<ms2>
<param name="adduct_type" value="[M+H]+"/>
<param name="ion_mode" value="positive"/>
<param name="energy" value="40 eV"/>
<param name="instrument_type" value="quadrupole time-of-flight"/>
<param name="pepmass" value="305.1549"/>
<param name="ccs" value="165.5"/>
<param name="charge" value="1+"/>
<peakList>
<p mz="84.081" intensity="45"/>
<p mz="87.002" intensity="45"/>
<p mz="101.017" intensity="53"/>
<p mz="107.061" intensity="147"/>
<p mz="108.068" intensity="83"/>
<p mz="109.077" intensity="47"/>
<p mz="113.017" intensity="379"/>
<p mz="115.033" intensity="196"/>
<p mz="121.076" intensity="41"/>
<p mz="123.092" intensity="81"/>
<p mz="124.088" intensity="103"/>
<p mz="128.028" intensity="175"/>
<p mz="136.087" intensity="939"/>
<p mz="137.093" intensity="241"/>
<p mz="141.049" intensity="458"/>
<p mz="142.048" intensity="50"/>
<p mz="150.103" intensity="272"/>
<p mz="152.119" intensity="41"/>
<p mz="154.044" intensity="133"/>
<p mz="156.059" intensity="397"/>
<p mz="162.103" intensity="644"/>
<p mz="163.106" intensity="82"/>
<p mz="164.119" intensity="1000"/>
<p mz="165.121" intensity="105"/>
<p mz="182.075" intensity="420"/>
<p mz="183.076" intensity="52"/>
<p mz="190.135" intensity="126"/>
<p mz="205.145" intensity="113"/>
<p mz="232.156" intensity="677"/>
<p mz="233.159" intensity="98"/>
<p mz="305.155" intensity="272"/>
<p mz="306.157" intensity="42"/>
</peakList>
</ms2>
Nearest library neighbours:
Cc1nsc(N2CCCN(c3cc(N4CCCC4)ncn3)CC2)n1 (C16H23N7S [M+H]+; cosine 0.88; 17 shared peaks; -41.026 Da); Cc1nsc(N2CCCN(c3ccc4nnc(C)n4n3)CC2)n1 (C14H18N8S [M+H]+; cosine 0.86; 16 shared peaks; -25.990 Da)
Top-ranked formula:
C14H20N6S
Top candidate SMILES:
Cc1cc(N2CCCN(c3nc(C)ns3)CC2)nc(C)n1
